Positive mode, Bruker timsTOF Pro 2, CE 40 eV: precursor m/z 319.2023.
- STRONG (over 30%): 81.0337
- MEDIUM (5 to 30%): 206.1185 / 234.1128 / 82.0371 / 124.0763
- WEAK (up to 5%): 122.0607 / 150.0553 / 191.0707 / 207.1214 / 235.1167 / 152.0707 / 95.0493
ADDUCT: [M+H]+
FORMULA: C18H26N2O3
SMILES: O=C(c1ccc(CN2CCCCC2)o1)N1CCOC2CCCC21
